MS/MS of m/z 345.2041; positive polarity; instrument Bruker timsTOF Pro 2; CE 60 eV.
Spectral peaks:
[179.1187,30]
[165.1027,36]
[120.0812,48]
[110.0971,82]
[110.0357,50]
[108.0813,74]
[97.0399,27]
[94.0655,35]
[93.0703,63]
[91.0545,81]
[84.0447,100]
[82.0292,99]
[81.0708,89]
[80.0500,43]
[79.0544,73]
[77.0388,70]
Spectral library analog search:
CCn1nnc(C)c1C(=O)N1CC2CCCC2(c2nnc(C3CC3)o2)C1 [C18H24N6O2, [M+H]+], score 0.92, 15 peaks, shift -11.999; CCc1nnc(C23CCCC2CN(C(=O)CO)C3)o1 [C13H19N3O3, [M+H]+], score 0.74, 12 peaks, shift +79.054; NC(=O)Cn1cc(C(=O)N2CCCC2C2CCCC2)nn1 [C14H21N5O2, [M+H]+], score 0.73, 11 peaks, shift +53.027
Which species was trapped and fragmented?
[M+H]+
Which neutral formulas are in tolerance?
C22H29FS (-1.7 ppm), C17H24N6O2 (+2.2 ppm), C13H29FN2O7 (+2.7 ppm), C17H32N2OS2 (+3.5 ppm); 38 CHNOPSFCl formulas within 10 ppm
Composition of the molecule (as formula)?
C17H24N6O2
SMILES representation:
CCc1nnc(C23CCCC2CN(C(=O)c2c(C)nnn2CC)C3)o1
